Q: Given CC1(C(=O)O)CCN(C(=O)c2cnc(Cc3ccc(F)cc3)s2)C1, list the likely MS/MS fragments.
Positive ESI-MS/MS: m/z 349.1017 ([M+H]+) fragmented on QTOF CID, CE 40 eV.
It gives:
349.1033 100 C17H18FN2O3S+
225.0702 71
98.0064 62 C4H4NS+
128.0711 49 C6H10NO2+
109.0453 20 C7H6F+
192.0287 19 C10H7FNS+
253.0653 19
220.0235 15 C11H7FNOS+
126.0012 13 C5H4NOS+
96.0812 10 C6H10N+
84.0811 10 C5H10N+
82.0654 9 C5H8N+
179.0645 7
194.0443 7 C10H9FNS+
140.0715 6
222.0394 5 C11H9FNOS+
Collision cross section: 184.8
